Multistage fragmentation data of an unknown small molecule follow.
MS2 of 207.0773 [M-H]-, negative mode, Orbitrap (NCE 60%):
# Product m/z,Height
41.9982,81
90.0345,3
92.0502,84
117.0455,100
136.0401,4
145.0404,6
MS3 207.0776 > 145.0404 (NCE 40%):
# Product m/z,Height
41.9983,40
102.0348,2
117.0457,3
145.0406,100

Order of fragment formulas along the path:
C10H11N2O3- -(C2H6O2)-> C8H5N2O-
Question: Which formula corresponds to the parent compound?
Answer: C10H12N2O3
Question: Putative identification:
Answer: Anthraniloylalanin
Question: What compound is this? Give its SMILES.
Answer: CC(NC(=O)c1ccccc1N)C(=O)O
